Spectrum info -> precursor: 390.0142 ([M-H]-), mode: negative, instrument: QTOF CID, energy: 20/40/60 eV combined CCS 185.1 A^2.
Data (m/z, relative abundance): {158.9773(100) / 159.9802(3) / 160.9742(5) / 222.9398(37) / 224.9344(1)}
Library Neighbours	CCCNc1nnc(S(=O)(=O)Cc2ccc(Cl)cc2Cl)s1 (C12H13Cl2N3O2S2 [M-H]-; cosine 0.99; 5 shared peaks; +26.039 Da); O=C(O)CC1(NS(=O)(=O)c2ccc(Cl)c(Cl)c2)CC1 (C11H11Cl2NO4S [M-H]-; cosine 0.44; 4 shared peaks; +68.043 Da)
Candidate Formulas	C16H16Cl2FNO3S (+0.7 ppm), C14H15Cl2F4NOS (+7.0 ppm), C12H3F6N7O2 (-9.6 ppm); 202 CHNOPSFCl formulas within 10 ppm
Formula	C16H16Cl2FNO3S
Fragments	222.9398 C7H5Cl2O2S-; 158.9773 C7H5Cl2-
Smiles	COc1ccc(CN(C)S(=O)(=O)Cc2cc(Cl)cc(Cl)c2)cc1F
